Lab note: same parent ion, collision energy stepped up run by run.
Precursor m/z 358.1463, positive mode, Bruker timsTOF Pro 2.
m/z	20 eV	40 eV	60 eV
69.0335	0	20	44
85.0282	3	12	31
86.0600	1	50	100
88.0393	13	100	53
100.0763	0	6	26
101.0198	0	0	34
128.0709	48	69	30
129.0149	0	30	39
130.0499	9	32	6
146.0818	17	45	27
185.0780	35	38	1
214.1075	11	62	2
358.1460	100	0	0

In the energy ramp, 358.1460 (C17H22F2NO5+) starts as the base peak and 86.0600 (C4H8NO+) ends as it.
adduct: [M+H]+
formula: C17H21F2NO5
smiles: CC(C)C(Oc1ccc(F)cc1F)C(=O)N1CCOC(CC(=O)O)C1
name: 2-{4-[2-(2,4-difluorophenoxy)-3-methylbutanoyl]morpholin-2-yl}acetic acid
